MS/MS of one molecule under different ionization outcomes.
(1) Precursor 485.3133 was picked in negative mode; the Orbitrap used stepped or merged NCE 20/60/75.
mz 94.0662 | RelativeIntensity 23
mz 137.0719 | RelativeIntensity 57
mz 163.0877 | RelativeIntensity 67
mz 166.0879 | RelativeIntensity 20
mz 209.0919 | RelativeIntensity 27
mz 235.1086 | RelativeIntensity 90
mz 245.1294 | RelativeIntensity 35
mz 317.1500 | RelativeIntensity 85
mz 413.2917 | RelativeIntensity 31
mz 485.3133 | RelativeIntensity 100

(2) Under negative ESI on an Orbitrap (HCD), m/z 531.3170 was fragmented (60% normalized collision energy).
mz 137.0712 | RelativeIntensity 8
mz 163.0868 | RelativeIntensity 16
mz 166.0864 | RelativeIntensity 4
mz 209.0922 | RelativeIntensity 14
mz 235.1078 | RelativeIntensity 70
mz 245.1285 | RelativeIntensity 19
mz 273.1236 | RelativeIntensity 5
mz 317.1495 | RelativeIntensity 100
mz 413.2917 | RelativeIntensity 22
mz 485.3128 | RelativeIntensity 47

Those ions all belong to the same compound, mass 486.3206 from 485.3133 as [M-H]-, 486.3188 from 531.3170 as [M+HCOO]-.
Q: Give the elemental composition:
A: C27H42N4O4
Q: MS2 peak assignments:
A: from the [M+HCOO]- precursor, 485.3128 C27H41N4O4-; 413.2917 C24H37N4O2-; 317.1495 C17H21N2O4-; 245.1285 C14H17N2O2-; 235.1078 C12H15N2O3-
Q: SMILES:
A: CCOC(=O)c1c(C)[nH]c(C(=O)N2CCC(CC(=O)N3CCN(C4CCCCC4)CC3)CC2)c1C
